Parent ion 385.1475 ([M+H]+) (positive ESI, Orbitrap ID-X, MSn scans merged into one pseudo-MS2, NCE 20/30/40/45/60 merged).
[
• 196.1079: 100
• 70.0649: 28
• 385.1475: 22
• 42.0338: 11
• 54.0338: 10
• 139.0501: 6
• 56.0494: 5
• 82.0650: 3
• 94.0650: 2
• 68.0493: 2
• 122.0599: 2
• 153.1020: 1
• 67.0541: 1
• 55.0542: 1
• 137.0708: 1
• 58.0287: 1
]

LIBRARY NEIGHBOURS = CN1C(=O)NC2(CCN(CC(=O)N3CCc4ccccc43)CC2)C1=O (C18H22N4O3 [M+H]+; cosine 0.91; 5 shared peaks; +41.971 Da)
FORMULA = C17H19F3N4O3
SMILES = C(C(=O)Nc1ccccc1C(F)(F)F)N1CCC2(CC1)NC(=O)N(C)C2=O
